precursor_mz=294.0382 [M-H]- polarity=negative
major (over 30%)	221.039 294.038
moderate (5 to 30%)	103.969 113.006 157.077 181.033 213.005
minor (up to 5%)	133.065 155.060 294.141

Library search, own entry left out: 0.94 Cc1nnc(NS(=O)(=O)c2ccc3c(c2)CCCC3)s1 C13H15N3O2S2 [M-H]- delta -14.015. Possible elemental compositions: C7H16F2NO5PS (0.0 ppm), C9H14NO8P (-0.8 ppm), C12H13N3O2S2 (+1.9 ppm), C7H14ClN7S2 (+4.8 ppm); 57 CHNOPSFCl formulas within 10 ppm. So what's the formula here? C12H13N3O2S2. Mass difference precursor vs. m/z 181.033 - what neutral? C3H3N3S. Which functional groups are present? sulfonamide; benzene ring. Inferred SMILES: Cc1nnc(NS(=O)(=O)c2ccc3c(c2)CCC3)s1. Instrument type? Bruker timsTOF Pro 2. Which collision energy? stepped 20/40/60 eV. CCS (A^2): 168.9.
